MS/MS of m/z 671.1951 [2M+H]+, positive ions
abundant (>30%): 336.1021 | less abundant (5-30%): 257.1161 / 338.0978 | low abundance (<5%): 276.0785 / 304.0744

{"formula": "C15H17N3O4S", "instrument": "Bruker timsTOF Pro 2", "collision_energy": "60 eV", "ccs": "248.4"}
